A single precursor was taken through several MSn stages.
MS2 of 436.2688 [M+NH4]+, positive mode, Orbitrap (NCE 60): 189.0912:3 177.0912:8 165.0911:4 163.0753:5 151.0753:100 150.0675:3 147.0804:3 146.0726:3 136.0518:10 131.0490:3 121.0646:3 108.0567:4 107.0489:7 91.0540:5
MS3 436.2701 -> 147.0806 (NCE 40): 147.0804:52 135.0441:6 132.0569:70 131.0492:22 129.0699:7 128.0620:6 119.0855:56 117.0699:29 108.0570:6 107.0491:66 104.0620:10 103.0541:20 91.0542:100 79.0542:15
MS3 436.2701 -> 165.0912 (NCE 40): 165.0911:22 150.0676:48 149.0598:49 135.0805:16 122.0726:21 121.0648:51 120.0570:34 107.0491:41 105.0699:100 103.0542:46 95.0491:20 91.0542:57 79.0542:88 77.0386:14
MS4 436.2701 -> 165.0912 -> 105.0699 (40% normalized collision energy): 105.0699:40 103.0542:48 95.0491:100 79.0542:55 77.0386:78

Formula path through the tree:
C24H38NO6+ -(C14H27NO5)-> C10H11O+
C24H38NO6+ -(C14H25NO4)-> C10H13O2+ -(C2H4O2)-> C8H9+
Formula: C24H34O6
Name: Phyllanthin
Smiles: COCC(Cc1ccc(OC)c(OC)c1)C(COC)Cc1ccc(OC)c(OC)c1
